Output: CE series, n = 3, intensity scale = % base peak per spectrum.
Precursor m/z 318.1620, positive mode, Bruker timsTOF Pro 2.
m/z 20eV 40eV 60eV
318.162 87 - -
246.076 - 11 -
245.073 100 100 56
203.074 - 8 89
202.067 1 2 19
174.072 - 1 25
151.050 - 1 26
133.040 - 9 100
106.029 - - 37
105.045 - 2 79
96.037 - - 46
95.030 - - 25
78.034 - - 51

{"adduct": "[M+H]+", "fragments": "245.073 C13H10FN2O2+, 203.074 C12H10FNO+, 202.067 C12H9FNO+, 174.072 C11H9FN+, 151.050 C7H7N2O2+, 106.029 C6H4NO+, 105.045 C6H5N2+, 96.037 C6H5F+", "formula": "C17H20FN3O2", "smiles": "CCN(CC)C(=O)NCc1ccc(Oc2ccc(F)cc2)nc1"}
